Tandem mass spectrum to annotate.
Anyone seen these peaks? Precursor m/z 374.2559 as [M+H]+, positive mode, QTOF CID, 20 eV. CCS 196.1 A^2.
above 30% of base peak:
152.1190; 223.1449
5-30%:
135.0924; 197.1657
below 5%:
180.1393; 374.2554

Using [M+H]+, the arithmetic 374.2559 - 1.0073 gives 373.2486 Da for M.
Mass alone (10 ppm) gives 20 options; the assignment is C20H31N5O2, error +2.3 ppm, RDBE 8.
Diagnostic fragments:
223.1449 C12H19N2O2+, loss of C8H13N3
197.1657 C11H21N2O+, loss of C9H11N3O
180.1393 C11H18NO+, loss of C9H14N4O
152.1190 C8H14N3+, loss of C12H18N2O2
135.0924 C8H11N2+, loss of C12H21N3O2
The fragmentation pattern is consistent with Cn1ncc(C2CC2)c1CNC(=O)NC1CCC(C(=O)N2CCCCC2)C1, formula C20H31N5O2.
